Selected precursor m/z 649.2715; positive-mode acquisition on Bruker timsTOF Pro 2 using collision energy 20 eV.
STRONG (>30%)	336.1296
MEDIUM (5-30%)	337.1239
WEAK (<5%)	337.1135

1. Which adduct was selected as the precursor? [2M+Na]+
2. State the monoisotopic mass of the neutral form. 313.1402
3. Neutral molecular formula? C15H18F3N3O
4. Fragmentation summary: 336.1296 C15H18F3N3NaO+
